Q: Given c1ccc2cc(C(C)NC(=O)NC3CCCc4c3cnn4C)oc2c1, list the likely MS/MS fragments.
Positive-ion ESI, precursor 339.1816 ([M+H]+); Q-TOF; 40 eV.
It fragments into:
94.0663	33	C6H8N+
109.0771	22	C6H9N2+
135.0922	999	C8H11N2+
145.0653	70	C10H9O+
178.0986	263	C9H12N3O+
Collision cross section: 173.1
